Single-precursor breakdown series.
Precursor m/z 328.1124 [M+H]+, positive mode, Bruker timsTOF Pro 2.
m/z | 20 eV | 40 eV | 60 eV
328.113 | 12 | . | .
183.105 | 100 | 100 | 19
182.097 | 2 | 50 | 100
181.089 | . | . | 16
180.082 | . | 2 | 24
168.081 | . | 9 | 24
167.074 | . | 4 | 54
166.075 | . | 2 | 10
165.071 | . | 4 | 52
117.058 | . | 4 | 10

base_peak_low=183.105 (C13H13N+); base_peak_high=182.097 (C13H12N+)
fragments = 183.105 C13H13N+, 182.097 C13H12N+, 181.089 C13H11N+, 180.082 C13H10N+, 167.074 C12H9N+, 165.071 C13H9+
formula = C17H17N3O2S
smiles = CN(c1ccccc1-c1ccccc1)S(=O)(=O)c1cn(C)cn1
